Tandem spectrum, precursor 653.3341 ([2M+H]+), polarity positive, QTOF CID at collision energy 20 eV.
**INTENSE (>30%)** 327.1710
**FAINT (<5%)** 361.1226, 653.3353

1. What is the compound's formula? C19H22N2O3
2. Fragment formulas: 327.1710 C19H23N2O3+
3. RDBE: 10
